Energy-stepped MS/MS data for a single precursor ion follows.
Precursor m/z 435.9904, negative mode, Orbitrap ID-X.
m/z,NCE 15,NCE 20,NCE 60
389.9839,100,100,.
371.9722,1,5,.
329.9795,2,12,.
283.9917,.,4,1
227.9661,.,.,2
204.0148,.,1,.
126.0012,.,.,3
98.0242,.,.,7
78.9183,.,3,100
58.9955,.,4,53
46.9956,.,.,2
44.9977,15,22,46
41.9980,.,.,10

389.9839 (C14H17BrNO3S2-) rules the low-energy spectrum, and 78.9183 (Br-) rules the high-energy one.
Question: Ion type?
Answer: [M+HCOO]-
Question: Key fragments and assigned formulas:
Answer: 389.9839 C14H17BrNO3S2-, 329.9795 C12H13BrNO3S-, 78.9183 Br-, 58.9955 C2H3S-, 41.9980 CNO-
Question: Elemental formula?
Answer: C14H18BrNO3S2
Question: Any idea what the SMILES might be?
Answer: COc1ccc(Br)c(C(=O)NCC2(O)CSCCSC2)c1
